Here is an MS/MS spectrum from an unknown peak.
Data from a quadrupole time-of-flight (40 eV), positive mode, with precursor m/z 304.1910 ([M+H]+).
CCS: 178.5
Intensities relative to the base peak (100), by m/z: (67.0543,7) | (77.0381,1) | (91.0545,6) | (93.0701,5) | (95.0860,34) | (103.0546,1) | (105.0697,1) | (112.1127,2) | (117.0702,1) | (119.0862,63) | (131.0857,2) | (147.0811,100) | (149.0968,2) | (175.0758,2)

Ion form [M+H]+; neutral M computed as 304.1910 - 1.0073 = 303.1837.
Mass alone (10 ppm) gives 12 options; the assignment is C18H25NO3, error +0.9 ppm, RDBE 7.
Can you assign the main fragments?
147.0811 C10H11O+, loss of C8H15NO2
119.0862 C9H11+, loss of C9H15NO3
95.0860 C7H11+, loss of C11H15NO3
91.0545 C7H7+, loss of C11H19NO3; benzyl/tropylium
67.0543 C5H7+, loss of C13H19NO3
Our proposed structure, Cc1cc2c(cc1C)OC(C(=O)NC1CCC(CO)CC1)C2, matches the formula C18H25NO3.
